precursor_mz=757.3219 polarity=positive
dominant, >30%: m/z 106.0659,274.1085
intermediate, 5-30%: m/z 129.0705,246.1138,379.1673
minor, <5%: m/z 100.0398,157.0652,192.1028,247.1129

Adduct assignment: [2M+H]+
Chemical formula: C22H22N2O4
2D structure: c1(C2CN(C(=O)C3CC(=O)N(c4ccccc4)C3)CC2C(=O)O)ccccc1
Assigned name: (3S,4R)-1-(5-oxo-1-phenylpyrrolidine-3-carbonyl)-4-phenylpyrrolidine-3-carboxylic acid
Which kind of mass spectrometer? Bruker timsTOF Pro 2
Which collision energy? 60 eV
CCS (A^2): 274.1
